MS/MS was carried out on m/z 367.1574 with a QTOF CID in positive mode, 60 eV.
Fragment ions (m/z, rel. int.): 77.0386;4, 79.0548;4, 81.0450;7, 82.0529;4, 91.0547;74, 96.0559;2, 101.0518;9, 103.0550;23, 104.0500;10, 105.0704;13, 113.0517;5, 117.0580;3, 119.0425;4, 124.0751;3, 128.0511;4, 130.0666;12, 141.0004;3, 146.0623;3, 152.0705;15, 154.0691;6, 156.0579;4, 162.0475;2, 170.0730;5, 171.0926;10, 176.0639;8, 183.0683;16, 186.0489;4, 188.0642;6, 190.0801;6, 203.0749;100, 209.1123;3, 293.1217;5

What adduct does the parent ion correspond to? [M+H]+. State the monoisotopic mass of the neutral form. 366.1503. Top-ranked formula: C17H20F2N4O3. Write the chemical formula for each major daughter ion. 203.0749 C7H9F2N4O+; 190.0801 C7H10F2N3O+; 188.0642 C7H8F2N3O+; 176.0639 C6H8F2N3O+; 170.0730 C7H9FN3O+; 105.0704 C8H9+; 104.0500 C7H6N+; 91.0547 C7H7+. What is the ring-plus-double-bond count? 9. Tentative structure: CCOC(C(=O)N1CCn2c(nn(CC(F)F)c2=O)C1)c1ccccc1. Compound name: 2-(2,2-difluoroethyl)-7-(2-ethoxy-2-phenylacetyl)-2H,3H,5H,6H,7H,8H-[1,2,4]triazolo[4,3-a]pyrazin-3-one.
